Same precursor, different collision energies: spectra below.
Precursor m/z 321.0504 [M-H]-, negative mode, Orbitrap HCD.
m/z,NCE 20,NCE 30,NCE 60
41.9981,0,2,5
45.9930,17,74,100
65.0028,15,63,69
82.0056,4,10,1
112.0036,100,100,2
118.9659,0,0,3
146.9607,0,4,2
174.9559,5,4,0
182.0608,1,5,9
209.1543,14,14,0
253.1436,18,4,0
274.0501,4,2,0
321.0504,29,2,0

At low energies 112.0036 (C4H2NO3-) dominates the spectrum; 45.9930 (NO2-) does so at high energies.
{"fragments": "112.0036 C4H2NO3-, 65.0028 C4HO-, 45.9930 NO2-", "formula": "C17H10N2O5", "smiles": "O=C(Nc1ccc2c(c1)oc1ccccc12)c1ccc([N+](=O)[O-])o1"}
